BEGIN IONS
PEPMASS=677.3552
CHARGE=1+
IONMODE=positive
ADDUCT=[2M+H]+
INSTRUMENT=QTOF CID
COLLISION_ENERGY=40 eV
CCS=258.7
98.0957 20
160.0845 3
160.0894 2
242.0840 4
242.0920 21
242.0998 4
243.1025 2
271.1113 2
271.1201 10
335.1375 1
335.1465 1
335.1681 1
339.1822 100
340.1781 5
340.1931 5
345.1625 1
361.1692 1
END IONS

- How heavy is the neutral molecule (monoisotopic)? 338.1743
- So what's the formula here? C19H22N4O2
- Output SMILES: O=C(Nc1cccc(-c2ccn[nH]2)c1)C1CC(=O)N(C2CCCC2)C1
